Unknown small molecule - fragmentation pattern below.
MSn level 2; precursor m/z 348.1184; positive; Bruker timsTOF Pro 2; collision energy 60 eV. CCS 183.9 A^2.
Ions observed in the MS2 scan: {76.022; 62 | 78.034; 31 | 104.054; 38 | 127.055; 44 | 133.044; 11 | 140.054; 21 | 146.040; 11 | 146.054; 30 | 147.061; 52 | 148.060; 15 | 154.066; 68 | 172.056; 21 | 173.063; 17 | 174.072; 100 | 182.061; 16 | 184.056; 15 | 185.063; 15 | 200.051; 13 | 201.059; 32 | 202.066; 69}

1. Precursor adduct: [M+H]+
2. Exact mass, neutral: 347.1104
3. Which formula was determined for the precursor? C17H19FN3O2S+
4. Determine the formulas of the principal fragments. 202.066 C12H9FNO+, 174.072 C11H9FN+, 76.022 C2H6NS+
5. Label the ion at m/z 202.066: C12H9FNO+
6. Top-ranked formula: C17H18FN3O2S
7. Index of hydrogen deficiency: 10
8. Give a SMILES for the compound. O=C(NCc1cccnc1Oc1cccc(F)c1)N1CCSCC1
